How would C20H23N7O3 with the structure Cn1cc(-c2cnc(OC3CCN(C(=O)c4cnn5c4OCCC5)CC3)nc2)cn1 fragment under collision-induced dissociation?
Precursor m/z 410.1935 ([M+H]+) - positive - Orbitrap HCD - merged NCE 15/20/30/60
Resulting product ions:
(123.0186 29) (151.0501 100) (234.1238 39) (410.1935 7)
